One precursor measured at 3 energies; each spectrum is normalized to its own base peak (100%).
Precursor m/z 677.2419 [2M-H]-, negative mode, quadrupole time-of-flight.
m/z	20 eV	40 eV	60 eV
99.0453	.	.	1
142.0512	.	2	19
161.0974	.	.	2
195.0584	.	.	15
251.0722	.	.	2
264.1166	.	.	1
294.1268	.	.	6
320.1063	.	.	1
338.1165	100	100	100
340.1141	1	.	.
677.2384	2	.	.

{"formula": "C17H22ClNO4", "smiles": "CCCC(NC(=O)C1(c2cccc(Cl)c2)CCOCC1)C(=O)O", "name": "2-{[4-(3-chlorophenyl)oxan-4-yl]formamido}pentanoic acid"}
